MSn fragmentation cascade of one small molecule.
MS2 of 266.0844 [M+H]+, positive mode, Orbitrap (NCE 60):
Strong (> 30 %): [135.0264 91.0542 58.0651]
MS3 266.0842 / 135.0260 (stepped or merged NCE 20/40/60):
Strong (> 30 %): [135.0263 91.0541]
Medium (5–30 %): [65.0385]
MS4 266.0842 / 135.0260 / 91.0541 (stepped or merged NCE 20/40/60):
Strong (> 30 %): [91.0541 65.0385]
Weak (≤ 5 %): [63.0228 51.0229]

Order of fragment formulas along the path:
C13H16NO3S+, minus C5H9NO3 gives C8H7S+, minus CS gives C7H7+
formula: C13H15NO3S
smiles: CC(C)(NC(=O)C1CSc2ccccc21)C(=O)O
